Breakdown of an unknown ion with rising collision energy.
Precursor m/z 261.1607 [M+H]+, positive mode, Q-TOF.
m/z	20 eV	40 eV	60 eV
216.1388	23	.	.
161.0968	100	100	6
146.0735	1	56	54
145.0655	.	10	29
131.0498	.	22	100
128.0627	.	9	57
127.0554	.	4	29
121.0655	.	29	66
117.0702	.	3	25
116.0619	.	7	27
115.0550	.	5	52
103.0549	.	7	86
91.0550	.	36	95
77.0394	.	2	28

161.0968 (C11H13O+) is most intense at low collision energy but is overtaken by 131.0498 (C9H7O+) at high collision energy.
Give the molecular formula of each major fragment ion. 216.1388 C14H18NO+, 161.0968 C11H13O+, 146.0735 C10H10O+, 145.0655 C10H9O+, 131.0498 C9H7O+, 128.0627 C10H8+, 127.0554 C10H7+, 121.0655 C8H9O+
Anyone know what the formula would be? C15H20N2O2
Suggested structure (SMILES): COc1cccc2c1CCC(NC1(C(N)=O)CC1)C2
